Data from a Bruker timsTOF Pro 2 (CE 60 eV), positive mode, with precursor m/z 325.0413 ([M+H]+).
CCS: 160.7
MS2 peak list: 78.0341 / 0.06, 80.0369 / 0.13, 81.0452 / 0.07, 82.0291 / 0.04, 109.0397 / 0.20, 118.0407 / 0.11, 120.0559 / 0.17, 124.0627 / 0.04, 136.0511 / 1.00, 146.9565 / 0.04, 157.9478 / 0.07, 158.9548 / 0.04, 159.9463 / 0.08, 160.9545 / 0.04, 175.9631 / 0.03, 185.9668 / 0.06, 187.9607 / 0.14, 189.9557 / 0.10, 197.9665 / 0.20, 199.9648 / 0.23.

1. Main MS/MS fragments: 197.9665 C6H5BrN3+, 157.9478 C4H3BrN2+, 136.0511 C6H6N3O+, 120.0559 C6H6N3+, 118.0407 C6H4N3+, 109.0397 C5H5N2O+, 81.0452 C4H5N2+, 80.0369 C4H4N2+
2. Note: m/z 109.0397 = C5H5N2O+
3. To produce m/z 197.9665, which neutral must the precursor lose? C5H9N3O
4. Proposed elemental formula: C11H13BrN6O
5. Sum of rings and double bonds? 8
6. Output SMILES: Brc1cncnc1N1CC(OC)CC1c1ncn[nH]1
7. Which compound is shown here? 5-bromo-4-[(2S,4R)-4-methoxy-2-(1H-1,2,4-triazol-5-yl)pyrrolidin-1-yl]pyrimidine
